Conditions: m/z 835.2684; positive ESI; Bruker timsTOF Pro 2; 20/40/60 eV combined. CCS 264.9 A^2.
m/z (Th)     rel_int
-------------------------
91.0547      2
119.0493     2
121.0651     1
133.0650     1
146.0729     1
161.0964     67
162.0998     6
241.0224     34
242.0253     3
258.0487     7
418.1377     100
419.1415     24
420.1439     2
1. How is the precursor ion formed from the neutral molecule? [2M+H]+
2. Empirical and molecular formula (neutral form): C21H18F3N3O3
3. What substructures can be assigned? amide, methoxy, benzene ring, trifluoromethyl
4. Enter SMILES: COc1ccccc1C1(CNC(=O)c2cccc(-c3noc(C(F)(F)F)n3)c2)CC1
